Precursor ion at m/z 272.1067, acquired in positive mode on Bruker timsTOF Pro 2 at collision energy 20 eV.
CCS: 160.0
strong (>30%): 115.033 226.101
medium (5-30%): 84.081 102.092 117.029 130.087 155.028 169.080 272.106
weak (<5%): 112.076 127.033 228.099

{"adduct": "[M+H]+", "formula": "C11H17N3O3S", "smiles": "CCCC(NCC(=O)Nc1nc(C)cs1)C(=O)O"}
